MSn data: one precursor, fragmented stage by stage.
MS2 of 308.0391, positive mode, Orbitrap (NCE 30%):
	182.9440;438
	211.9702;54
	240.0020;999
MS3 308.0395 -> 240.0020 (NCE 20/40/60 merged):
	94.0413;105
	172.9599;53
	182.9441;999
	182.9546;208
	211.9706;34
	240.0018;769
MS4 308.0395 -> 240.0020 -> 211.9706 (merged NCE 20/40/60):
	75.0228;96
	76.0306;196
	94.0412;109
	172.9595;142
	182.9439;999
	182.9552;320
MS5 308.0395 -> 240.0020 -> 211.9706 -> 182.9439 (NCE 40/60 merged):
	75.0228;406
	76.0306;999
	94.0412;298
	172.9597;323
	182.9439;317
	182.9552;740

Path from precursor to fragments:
C13H15BrN3O+ -(C3H4N2)-> C10H11BrNO+ -(C2H4)-> C8H7BrNO+ -(CH3N)-> C7H4BrO+
Adduct: [M+H]+
Formula: C13H14BrN3O
Smiles: O=C(NCCCn1ccnc1)c1ccccc1Br
